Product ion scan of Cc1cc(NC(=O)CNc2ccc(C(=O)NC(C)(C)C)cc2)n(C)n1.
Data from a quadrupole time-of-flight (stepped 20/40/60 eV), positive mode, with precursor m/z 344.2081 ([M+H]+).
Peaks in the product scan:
- 97.0638	4
- 104.0500	4 "C7H6N+"
- 106.0655	4 "C7H8N+"
- 112.0874	39 "C5H10N3+"
- 124.0874	5 "C6H10N3+"
- 132.0450	17 "C8H6NO+"
- 138.0667	6 "C6H8N3O+"
- 149.0714	23 "C8H9N2O+"
- 160.0394	3 "C9H6NO2+"
- 205.1335	3 "C12H17N2O+"
- 271.1195	100 "C14H15N4O2+"
- 288.1457	4 "C14H18N5O2+"
CCS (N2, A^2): 184.0
